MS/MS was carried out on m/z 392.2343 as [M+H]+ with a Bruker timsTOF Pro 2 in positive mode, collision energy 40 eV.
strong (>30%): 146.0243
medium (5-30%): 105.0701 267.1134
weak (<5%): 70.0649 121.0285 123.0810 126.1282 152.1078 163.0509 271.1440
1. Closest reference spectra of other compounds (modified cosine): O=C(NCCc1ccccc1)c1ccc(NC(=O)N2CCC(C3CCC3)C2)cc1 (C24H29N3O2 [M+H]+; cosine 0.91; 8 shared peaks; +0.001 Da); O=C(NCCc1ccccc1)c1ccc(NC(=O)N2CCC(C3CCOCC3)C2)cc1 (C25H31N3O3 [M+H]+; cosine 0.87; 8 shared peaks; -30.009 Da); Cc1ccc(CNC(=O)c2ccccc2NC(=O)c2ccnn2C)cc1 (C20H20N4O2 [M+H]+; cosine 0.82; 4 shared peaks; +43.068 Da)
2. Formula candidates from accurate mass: C11H28F3N9O3 (+0.8 ppm), C24H29N3O2 (+2.7 ppm), C13H29N9O5 (-5.5 ppm); 44 CHNOPSFCl formulas within 10 ppm
3. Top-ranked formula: C24H29N3O2
4. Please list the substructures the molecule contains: amide; urea; benzene ring
5. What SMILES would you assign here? O=C(NCCc1ccccc1)c1ccc(NC(=O)N2CCCC3(CC2)CC3)cc1
